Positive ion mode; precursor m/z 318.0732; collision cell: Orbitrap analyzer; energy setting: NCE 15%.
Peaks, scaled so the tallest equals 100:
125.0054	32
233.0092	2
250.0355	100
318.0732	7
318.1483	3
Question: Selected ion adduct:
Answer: [M+H]+
Question: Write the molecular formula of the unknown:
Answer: C15H15N3OS2
Question: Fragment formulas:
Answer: 250.0355 C12H12NOS2+, 125.0054 C6H5OS+
Question: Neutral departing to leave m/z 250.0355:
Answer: C3H4N2
Question: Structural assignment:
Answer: Cc1csc(C(=O)NCC(c2ccsc2)n2cccn2)c1
